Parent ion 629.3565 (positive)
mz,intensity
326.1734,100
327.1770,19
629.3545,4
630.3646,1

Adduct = [2M+Na]+
Formula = C18H25NO3
Instrument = Bruker timsTOF Pro 2
Collision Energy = 20 eV
Ccs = 240.5
